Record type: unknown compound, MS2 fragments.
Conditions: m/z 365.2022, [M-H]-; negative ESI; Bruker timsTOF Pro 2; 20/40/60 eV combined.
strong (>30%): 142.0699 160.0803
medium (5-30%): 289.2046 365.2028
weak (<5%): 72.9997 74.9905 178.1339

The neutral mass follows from [M-H]- as 365.2022 + 1.0073 = 366.2095 Da.
Mass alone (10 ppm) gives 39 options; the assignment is C18H30N4O2S, error +1.4 ppm, RDBE 6.
Going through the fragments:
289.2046 C16H25N4O-, loss of C2H4OS
160.0803 C7H14NOS-, loss of C11H15N3O
142.0699 C7H12NS-, loss of C11H17N3O2
What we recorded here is N-[5-cyclopropyl-1-(2-methylpropyl)-1H-pyrazol-4-yl]-7,7-dimethyl-1-oxo-1lambda4,4-thiazepane-4-carboxamide, with formula C18H30N4O2S and SMILES CC(C)Cn1ncc(NC(=O)N2CCS(=O)C(C)(C)CC2)c1C1CC1.
Stereochemistry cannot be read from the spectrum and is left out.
